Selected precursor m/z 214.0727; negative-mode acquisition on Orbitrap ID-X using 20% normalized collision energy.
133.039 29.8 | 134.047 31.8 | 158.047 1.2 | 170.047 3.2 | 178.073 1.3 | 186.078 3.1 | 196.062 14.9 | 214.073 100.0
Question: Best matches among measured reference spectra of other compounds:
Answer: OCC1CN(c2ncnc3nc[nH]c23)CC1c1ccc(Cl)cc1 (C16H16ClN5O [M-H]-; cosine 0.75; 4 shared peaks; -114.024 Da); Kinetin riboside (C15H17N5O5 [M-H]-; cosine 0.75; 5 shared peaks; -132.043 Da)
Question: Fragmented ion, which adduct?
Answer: [M-H]-
Question: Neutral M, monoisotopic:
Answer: 215.0807
Question: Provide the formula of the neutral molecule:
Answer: C10H9N5O
Question: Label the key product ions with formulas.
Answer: 196.062 C10H6N5-; 186.078 C9H8N5-; 134.047 C5H4N5-; 133.039 C5H3N5-
Question: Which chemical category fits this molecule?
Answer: Purines and purine derivatives
Question: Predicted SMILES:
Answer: c1coc(CNc2ncnc3nc[nH]c23)c1
Question: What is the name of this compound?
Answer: kinetin
Question: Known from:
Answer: Oryza sativa, Cocos nucifera
